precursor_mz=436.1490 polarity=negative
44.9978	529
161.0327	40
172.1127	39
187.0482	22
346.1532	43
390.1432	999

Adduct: [M+HCOO]-
Formula: C20H20F3N3O2
Fragments: 390.1432 C20H19F3N3O2-, 346.1532 C19H19F3N3-, 161.0327 C6H4F3N2-
Neutral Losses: CH2O2 (formic acid from the adduct) to 390.1432
Groups: amide, lactam, benzene ring, pyridine, piperazine, trifluoromethyl
Name: 4-(2-Phenylbutanoyl)-1-[2-(trifluoromethyl)pyridin-4-yl]piperazin-2-one
Smiles: CCC(C(=O)N1CCN(c2ccnc(C(F)(F)F)c2)C(=O)C1)c1ccccc1
Instrument: Orbitrap ID-X
Collision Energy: NCE 20%
